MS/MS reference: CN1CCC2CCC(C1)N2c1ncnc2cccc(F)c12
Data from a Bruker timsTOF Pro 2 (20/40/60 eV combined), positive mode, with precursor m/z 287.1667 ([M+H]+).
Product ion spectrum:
peak 82.0657 I=3 "C5H8N+", peak 96.0815 I=8 "C6H10N+", peak 124.1127 I=17 "C8H14N+", peak 139.1238 I=18 "C8H15N2+", peak 147.0360 I=5 "C8H4FN2+", peak 148.0429 I=3 "C8H5FN2+"
peak 149.0517 I=28 "C8H6FN2+", peak 163.0664 I=4, peak 164.0624 I=13 "C8H7FN3+", peak 176.0640 I=9 "C9H7FN3+", peak 184.0866 I=3 "C11H10N3+", peak 187.0671 I=9 "C11H8FN2+"
peak 188.0638 I=11 "C10H7FN3+", peak 202.0779 I=7 "C11H9FN3+", peak 203.0873 I=8, peak 230.1089 I=18 "C13H13FN3+", peak 244.1247 I=18 "C14H15FN3+", peak 287.1669 I=100 "C16H20FN4+"
Ion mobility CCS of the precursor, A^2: 160.4
